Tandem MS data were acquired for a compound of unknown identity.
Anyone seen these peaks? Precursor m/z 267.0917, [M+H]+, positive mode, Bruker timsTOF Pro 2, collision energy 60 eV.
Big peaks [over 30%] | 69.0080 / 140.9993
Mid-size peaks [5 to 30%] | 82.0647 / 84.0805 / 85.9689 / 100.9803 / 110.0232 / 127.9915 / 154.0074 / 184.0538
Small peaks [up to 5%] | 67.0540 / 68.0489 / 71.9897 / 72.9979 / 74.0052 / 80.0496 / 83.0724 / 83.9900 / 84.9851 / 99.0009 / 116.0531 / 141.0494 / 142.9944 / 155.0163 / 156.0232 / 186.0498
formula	C11H14N4O2S
smiles	CCCCc1nnc(NC(=O)c2cc(C)on2)s1
